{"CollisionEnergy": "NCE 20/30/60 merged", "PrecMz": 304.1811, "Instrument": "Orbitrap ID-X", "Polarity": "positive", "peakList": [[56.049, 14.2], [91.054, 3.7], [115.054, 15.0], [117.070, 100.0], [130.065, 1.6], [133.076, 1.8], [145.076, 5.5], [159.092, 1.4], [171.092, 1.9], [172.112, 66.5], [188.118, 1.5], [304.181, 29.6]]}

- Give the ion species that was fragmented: [M+H]+
- Based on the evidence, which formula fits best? C20H21N3
- Compound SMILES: Cc1nc2ccccc2n1C1CN(C2Cc3ccccc3C2)C1
